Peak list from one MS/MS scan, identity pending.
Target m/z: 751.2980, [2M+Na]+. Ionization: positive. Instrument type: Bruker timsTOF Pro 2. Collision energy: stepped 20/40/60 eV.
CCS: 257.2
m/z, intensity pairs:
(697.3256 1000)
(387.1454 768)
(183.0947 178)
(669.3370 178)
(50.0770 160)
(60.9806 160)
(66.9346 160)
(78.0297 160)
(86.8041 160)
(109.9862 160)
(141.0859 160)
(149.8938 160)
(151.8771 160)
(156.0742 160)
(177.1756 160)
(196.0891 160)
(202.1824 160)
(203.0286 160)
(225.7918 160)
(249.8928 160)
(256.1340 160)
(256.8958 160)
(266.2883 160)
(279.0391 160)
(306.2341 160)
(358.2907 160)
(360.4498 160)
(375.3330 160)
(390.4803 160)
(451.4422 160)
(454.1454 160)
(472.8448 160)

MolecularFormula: C20H20N4O3
Structure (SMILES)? COc1cnc(NC(=O)c2occc2CN2c3ccccc3CC2C)cn1
